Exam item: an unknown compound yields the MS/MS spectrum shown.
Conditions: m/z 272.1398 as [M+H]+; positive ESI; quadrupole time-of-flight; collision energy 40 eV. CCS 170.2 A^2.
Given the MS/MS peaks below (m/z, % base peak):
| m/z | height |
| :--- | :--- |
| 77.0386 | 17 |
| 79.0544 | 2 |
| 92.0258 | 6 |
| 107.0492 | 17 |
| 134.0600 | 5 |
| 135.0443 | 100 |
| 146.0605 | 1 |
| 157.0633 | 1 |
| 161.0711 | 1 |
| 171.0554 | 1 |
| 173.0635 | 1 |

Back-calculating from [M+H]+, 272.1398 - 1.0073 yields a neutral mass of 271.1325 Da.
Elemental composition C15H17N3O2 (+1.6 ppm, RDBE 9), picked from 19 formulas within 10 ppm.
Fragment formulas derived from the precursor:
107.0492 C7H7O+, loss of C8H11N3O
92.0258 C4H2N3+, loss of C11H16O2
77.0386 C6H5+, loss of C9H13N3O2; phenyl
Fragments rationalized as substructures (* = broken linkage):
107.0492 *c1ccc(OC)cc1
77.0386 *c1ccc(*)cc1
Correct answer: n1c(-c2ccc(OC)cc2)oc(NCC(C)C)c1C#N with formula C15H17N3O2
